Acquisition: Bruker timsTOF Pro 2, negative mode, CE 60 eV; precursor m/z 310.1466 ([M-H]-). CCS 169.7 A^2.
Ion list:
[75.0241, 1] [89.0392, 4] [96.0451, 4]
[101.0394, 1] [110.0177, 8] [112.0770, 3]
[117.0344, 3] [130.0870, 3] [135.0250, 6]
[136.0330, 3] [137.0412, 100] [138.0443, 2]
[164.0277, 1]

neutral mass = 311.1533
precursor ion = C16H21FNO4-
fragments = 137.0412 C8H6FO-; 135.0250 C8H4FO-; 110.0177 C6H3FO-; 96.0451 C5H6NO-; 89.0392 C7H5-
formula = C16H22FNO4
rdbe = 6
groups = carboxylic acid, amide, methoxy, benzene ring, aryl fluoride
smiles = c1cc(CCC(=O)NC(C)(C)CCC(=O)O)cc(F)c1OC
name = 4-[3-(3-fluoro-4-methoxyphenyl)propanamido]-4-methylpentanoic acid
